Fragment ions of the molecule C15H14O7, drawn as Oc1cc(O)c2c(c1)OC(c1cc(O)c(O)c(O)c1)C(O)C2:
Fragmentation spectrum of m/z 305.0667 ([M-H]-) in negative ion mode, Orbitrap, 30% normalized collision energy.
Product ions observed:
111.0451 6 C6H7O2-
125.0245 100 C6H5O3-
137.0245 26 C7H5O3-
139.0401 23 C7H7O3-
164.0117 5 C8H4O4-
165.0194 33 C8H5O4-
167.0351 34 C8H7O4-
177.0560 6
179.0352 34 C9H7O4-
191.0714 3
203.0352 4
204.0431 5
219.0667 27 C12H11O4-
221.0459 13
261.0772 9 C14H13O5-
305.0676 22 C15H13O7-
